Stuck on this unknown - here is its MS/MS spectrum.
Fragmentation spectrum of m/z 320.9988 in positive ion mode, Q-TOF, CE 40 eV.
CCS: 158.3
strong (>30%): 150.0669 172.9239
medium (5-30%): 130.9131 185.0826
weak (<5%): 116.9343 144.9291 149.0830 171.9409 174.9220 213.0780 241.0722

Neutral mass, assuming [M+H]+: 320.9988 - 1.0073 = 319.9915 Da.
The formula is C12H9BrN4O2 (+2.0 ppm, RDBE 10).
Annotated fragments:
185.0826 C10H9N4+, loss of C2HBrO2
172.9239 C5H2BrO2+, loss of C7H8N4
149.0830 C7H9N4+, loss of C5HBrO2
116.9343 C3H2Br+, loss of C9H8N4O2
Record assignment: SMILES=Cn1[nH]cc2c(=NC(=O)c3ccoc3Br)ccnc1-2; formula=C12H9BrN4O2
